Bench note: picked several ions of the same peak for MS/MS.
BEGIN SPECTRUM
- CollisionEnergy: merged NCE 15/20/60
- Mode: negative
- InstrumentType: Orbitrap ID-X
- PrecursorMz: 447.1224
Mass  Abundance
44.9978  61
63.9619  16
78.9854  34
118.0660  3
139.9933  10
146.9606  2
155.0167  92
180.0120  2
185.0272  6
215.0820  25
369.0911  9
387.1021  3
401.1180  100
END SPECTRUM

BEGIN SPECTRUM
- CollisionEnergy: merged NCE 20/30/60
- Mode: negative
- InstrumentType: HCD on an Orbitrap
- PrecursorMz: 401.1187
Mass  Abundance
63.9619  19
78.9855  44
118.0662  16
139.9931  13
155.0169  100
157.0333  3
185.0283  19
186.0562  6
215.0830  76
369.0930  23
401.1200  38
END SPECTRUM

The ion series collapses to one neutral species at 402.1242 from 447.1224 as [M+HCOO]-; 402.1260 from 401.1187 as [M-H]-.
Question: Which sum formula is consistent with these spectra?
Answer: C20H22N2O5S
Question: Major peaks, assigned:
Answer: from the [M-H]- precursor, 369.0930 C19H17N2O4S-, 215.0830 C12H11N2O2-, 185.0283 C8H9O3S-, 155.0169 C7H7O2S-, 78.9855 CH3O2S-
Question: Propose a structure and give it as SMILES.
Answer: COc1ccc(S(C)(=O)=O)cc1C(=O)NC1CCN(Cc2ccccc2)C1=O
